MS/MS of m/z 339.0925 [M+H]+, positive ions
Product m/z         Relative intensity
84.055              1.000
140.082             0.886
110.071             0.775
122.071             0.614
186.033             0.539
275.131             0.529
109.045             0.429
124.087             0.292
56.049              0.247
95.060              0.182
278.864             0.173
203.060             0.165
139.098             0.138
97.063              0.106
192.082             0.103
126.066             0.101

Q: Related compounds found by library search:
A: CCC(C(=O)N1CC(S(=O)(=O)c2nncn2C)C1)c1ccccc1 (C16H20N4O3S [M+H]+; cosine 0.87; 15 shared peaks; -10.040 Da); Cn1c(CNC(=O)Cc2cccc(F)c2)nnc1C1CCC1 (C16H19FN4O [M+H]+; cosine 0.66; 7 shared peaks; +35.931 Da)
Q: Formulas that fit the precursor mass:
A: C13H23Cl2F3S (+0.8 ppm), C14H15FN4O3S (+1.0 ppm), C9H19FO12 (-2.5 ppm), C16H16ClF5 (-2.5 ppm), C11H19ClF4N2OS (+2.8 ppm); 52 CHNOPSFCl formulas within 5 ppm
Q: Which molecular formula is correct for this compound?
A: C14H15FN4O3S
Q: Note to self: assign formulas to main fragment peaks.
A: 203.060 C6H11N4O2S+; 186.033 C6H8N3O2S+; 109.045 C7H6F+; 84.055 C3H6N3+; 56.049 C3H6N+
Q: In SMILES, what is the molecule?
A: Cn1cnnc1S(=O)(=O)C1CN(C(=O)Cc2ccc(F)cc2)C1
Q: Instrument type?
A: Orbitrap ID-X
Q: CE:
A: 30% (normalized)
